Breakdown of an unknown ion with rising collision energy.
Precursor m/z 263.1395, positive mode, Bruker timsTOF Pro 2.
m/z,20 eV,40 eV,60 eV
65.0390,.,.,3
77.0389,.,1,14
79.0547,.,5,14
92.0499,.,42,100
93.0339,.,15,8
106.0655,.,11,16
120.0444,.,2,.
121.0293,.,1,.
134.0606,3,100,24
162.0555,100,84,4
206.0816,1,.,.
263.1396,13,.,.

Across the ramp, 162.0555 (C9H8NO2+) is the base peak at the low end and 92.0499 (C6H6N+) at the high end.
Q: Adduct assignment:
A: [M+H]+
Q: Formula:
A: C14H18N2O3
Q: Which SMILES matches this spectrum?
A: CC(=O)Nc1cccc(C(=O)N2CCOC(C)C2)c1
